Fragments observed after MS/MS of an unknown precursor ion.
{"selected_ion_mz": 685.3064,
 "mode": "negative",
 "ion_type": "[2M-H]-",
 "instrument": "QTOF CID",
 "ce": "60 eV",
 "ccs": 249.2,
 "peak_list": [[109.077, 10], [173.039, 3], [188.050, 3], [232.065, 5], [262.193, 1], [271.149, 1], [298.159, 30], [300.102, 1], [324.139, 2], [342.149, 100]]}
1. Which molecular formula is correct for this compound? C15H25N3O4S
2. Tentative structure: CC(C)n1cc(S(=O)(=O)N2CCCCC2CCCC(=O)O)cn1
3. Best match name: 4-(1-{[1-(propan-2-yl)-1H-pyrazol-4-yl]sulfonyl}piperidin-2-yl)butanoic acid
